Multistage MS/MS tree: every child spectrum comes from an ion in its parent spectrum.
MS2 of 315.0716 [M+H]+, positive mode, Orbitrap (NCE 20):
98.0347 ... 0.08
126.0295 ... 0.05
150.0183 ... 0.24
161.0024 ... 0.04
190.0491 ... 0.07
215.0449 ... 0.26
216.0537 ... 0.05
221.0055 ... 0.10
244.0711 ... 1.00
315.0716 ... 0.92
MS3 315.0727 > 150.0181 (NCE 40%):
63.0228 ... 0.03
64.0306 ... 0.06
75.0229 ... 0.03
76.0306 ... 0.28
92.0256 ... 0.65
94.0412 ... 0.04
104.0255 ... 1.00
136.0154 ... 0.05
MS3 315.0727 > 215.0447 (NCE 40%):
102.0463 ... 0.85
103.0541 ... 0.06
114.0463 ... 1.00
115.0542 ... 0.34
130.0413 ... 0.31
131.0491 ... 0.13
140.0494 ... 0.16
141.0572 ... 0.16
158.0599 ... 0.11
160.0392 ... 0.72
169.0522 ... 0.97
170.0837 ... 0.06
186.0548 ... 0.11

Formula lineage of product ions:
C14H11N4O5+ -(C3H4N2O2)-> C11H7N2O3+
Q: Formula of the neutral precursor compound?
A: C14H10N4O5
Q: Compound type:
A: Imidazolidines
Q: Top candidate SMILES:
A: O=C1CN(N=Cc2ccc(-c3ccc([N+](=O)[O-])cc3)o2)C(=O)N1
Q: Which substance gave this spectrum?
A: dantrolene
